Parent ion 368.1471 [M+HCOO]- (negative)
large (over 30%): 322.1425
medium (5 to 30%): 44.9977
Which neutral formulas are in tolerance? C15H27ClFNOS (+0.9 ppm), C16H17N7O (-1.7 ppm), C10H22ClF4N5 (-3.4 ppm), C18H26ClNS (+4.5 ppm); 16 CHNOPSFCl formulas within 5 ppm. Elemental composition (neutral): C16H17N7O. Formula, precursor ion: C17H18N7O3-. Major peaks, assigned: 322.1425 C16H16N7O-. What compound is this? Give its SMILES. C1CC1c1cc2c(Nc3cnn(C4CCNC4=O)c3)nccn2n1. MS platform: Orbitrap ID-X. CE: NCE 15/20/60 merged.
